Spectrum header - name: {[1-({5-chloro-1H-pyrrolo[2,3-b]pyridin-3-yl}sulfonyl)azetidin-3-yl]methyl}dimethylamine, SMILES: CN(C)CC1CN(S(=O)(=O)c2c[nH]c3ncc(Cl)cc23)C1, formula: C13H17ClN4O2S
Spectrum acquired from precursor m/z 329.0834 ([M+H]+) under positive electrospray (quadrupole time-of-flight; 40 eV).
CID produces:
# mz;RelativeIntensity (%);annotation
71.0725;5;C4H9N+
118.0538;4;
151.0057;28;C7H4ClN2+
167.0015;100;
214.9685;79;C7H4ClN2O2S+
CCS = 174.5
